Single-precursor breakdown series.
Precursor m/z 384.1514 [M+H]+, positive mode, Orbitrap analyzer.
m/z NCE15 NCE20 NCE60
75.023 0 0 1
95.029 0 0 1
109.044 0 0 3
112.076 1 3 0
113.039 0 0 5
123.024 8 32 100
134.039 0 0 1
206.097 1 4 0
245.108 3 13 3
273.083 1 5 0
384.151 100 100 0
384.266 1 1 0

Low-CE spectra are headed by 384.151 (C21H20F2N3O2+); high-CE spectra are headed by 123.024 (C7H4FO+).
Candidate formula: C21H19F2N3O2. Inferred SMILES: O=C(c1ccc(F)cc1)N1CCCC(c2nnc(Cc3ccc(F)cc3)o2)C1.
